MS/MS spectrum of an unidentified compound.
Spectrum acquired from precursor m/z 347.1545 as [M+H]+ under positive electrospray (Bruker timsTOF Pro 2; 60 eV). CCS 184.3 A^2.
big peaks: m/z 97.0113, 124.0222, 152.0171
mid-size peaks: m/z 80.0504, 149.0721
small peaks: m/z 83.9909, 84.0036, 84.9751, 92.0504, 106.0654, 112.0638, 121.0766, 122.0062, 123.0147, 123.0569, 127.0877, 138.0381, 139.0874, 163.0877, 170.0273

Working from [M+H]+: M = 347.1545 - 1.0073 = 346.1472 Da.
Accurate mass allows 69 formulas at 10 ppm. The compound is C17H22N4O2S (+2.5 ppm, 9 rings plus double bonds).
Explained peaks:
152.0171 C7H6NOS+, loss of C10H17N3O
149.0721 C8H9N2O+, loss of C9H14N2OS
124.0222 C6H6NS+, loss of C11H17N3O2
122.0062 C6H4NS+, loss of C11H19N3O2
106.0654 C7H8N+, loss of C10H15N3O2S
80.0504 C5H6N+, loss of C12H17N3O2S
Taken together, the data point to COc1c(C2CCCN2C(=O)c2csc(C3CC3)n2)c(C)nn1C (C17H22N4O2S).
Any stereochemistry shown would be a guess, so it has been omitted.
